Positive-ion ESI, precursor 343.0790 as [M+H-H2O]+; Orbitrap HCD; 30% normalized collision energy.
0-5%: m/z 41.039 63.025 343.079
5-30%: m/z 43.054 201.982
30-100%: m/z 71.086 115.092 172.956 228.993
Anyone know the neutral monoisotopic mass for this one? 360.0815. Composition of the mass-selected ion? C14H18BCl2N2O3+. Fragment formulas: 172.956 C7H3Cl2O+; 115.092 C5H12BO2+; 71.086 C5H11+. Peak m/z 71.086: C5H11+. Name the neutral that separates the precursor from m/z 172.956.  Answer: C7H15BN2O2. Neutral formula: C14H19BCl2N2O4. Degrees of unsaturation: 6. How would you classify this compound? Benzoic acids and derivatives. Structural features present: amide; benzene ring; aryl chloride. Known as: Ixazomib. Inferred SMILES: CC(C)CC(NC(=O)CNC(=O)c1cc(Cl)ccc1Cl)B(O)O.
